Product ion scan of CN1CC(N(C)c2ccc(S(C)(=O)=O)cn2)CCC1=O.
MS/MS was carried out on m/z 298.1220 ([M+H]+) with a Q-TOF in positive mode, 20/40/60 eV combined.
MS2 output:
dominant: 298.123. intermediate: 225.070 146.084 112.076 133.076 131.061 145.077 187.054 84.081. minor: 108.068 211.055 199.054 161.108.
